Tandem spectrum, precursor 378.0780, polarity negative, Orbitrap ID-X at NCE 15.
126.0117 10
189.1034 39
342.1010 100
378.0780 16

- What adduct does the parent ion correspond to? [M+Cl]-
- What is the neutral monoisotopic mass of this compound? 343.1088
- Best-fit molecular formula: C18H18ClN3O2
- Precursor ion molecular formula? C18H18Cl2N3O2-
- Neutral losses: ClH (hydrogen chloride) to 342.1010
- Rings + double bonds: 11
- Which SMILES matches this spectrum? O=C(Nc1ccc(C(=O)N2CCCC2)cc1)Nc1cccc(Cl)c1
- Name: N-(3-chlorophenyl)-N'-[4-(1-pyrrolidinylcarbonyl)phenyl]urea
